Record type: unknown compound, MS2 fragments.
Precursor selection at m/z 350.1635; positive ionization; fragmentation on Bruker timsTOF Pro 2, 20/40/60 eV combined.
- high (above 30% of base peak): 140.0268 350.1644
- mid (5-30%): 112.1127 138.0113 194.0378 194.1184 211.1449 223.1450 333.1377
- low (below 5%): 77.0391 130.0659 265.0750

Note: [M+H]+ assumed; M = 350.1635 - 1.0073 = 349.1562 Da.
Mass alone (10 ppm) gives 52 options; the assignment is C18H24ClN3O2, error +1.5 ppm, RDBE 8.
Sub-formulas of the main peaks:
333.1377 C18H22ClN2O2+, loss of ammonia (H3N)
211.1449 C11H19N2O2+, loss of C7H6ClN
194.0378 C10H9ClNO+, loss of C8H16N2O
140.0268 C7H7ClN+, loss of C11H18N2O2
112.1127 C7H14N+, loss of C11H11ClN2O2
Substructure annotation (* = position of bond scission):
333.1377 *C(C)C1CCCN(C(=O)C2CC(=O)N(c3ccccc3Cl)C2)C1
211.1449 *C(=O)CC(*)C(=O)N1CCCC(C(C)N)C1
194.0378 *C1CC(=O)N(c2ccccc2Cl)C1
140.0268 *CN(*)c1ccccc1Cl
Structure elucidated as CC(N)C1CCCN(C(=O)C2CC(=O)N(c3ccccc3Cl)C2)C1; its formula is C18H24ClN3O2.
Without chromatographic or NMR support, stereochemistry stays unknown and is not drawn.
